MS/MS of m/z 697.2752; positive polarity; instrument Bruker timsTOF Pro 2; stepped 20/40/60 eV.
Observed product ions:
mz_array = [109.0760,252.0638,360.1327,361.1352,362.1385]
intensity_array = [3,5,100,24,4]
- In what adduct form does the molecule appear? [2M+Na]+
- Suggest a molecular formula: C19H19N3O3
- Product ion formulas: 360.1327 C19H19N3NaO3+; 252.0638 C13H11NNaO3+
- What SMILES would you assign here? c1cccc(-c2nc(C(=O)OC(C)Cn3cccn3)c(C3CC3)o2)c1
